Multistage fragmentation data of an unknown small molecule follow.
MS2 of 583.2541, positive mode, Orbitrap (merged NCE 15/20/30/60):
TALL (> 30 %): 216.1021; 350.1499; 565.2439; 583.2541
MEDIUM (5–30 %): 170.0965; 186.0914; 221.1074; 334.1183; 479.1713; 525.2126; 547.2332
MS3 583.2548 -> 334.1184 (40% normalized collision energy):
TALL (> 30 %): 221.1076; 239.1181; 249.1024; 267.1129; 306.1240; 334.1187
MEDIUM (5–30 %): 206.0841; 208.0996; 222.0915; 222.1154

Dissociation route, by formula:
C33H35N4O6+ -(C14H19NO3)-> C19H16N3O3+
adduct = [M+H]+
formula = C33H34N4O6
name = Okaramine D
smiles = C12(O)c3ccccc3N3C(C)(C)C(CO)C31N1C(=O)C3=Cc4c([nH]c5ccccc45)C(C)(C)C=CN3C(=O)C1(O)C2OC
reported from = Penicillium simplicissimum
